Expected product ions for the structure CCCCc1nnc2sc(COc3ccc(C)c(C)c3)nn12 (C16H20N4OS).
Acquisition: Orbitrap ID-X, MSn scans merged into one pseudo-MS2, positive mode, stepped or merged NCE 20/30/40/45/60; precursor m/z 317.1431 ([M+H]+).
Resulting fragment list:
* 125.0053 -> 100
* 317.1427 -> 67 (C16H21N4OS+)
* 196.0776 -> 59 (C8H12N4S+)
* 127.0197 -> 45
* 53.0386 -> 44
* 154.0305 -> 38 (C5H6N4S+)
* 114.0119 -> 21
* 110.0710 -> 20
* 44.9794 -> 17
* 169.0668 -> 13
* 43.0290 -> 13
* 97.0106 -> 13
* 160.0756 -> 12
* 167.0386 -> 11 (C6H7N4S+)
* 140.0276 -> 9
* 59.9902 -> 9
